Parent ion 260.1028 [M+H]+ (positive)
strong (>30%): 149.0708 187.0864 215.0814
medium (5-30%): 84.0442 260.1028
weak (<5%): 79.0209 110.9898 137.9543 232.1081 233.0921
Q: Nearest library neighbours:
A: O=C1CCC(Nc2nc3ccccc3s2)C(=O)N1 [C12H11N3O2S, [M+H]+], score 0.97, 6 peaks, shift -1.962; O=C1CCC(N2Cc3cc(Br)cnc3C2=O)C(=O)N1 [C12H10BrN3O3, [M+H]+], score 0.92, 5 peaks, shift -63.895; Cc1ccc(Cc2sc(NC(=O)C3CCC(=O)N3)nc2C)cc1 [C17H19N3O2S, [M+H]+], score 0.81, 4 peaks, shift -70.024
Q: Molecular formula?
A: C13H13N3O3
Q: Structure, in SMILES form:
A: Cc1ccc2oc(NC3CCC(=O)NC3=O)nc2c1
Q: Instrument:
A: Orbitrap ID-X
Q: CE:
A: 30% (normalized)
